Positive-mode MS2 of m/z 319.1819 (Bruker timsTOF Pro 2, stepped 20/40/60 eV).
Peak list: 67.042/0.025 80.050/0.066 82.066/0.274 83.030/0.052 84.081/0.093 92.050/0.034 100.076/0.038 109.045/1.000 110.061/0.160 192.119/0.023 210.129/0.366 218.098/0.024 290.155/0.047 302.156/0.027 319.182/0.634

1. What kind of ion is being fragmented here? [M+H]+
2. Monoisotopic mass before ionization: 318.1744
3. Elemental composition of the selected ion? C18H24FN2O2+
4. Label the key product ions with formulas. 210.129 C12H17FNO+; 110.061 C6H8NO+; 109.045 C7H6F+; 84.081 C5H10N+; 82.066 C5H8N+
5. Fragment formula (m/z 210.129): C12H17FNO+
6. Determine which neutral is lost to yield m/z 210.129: C6H7NO
7. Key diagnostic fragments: 109.045 = fluorobenzyl, 84.081 = tetrahydropyridinium (piperidine type)
8. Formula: C18H23FN2O2
9. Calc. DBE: 8
10. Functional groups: amide, secondary amine, benzene ring, piperidine, pyrrolidine, aryl fluoride
11. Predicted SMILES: O=C(C1C2CNCC21)N1CCC(OCc2ccc(F)cc2)CC1
